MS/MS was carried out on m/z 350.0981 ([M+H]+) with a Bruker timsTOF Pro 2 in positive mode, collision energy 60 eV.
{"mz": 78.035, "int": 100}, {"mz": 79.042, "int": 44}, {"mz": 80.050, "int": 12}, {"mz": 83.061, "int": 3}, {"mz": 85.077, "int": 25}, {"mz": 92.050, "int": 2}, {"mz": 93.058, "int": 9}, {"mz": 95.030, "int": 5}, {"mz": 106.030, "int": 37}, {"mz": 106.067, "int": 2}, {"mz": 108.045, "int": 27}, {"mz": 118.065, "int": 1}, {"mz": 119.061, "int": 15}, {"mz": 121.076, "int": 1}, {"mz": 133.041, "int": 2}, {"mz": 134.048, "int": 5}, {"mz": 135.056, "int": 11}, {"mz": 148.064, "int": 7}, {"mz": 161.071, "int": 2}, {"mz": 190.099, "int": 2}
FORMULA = C16H16FN3O3S
RDBE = 10
SMILES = c1ccncc1C(=O)N1CCN(S(=O)(=O)c2ccc(F)cc2)CC1
